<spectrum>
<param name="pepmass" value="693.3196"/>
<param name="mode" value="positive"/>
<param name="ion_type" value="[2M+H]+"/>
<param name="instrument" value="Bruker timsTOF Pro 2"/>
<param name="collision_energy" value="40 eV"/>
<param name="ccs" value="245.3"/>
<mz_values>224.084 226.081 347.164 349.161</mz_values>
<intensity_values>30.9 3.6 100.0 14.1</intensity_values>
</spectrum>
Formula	C18H23ClN4O
Fragments	347.164 C18H24ClN4O+, 224.084 C12H15ClNO+
Smiles	CC1COC(c2cccc(Cl)c2)CN1Cc1nnc2n1CCCC2
Name	2-(3-chlorophenyl)-5-methyl-4-({5H,6H,7H,8H-[1,2,4]triazolo[4,3-a]pyridin-3-yl}methyl)morpholine
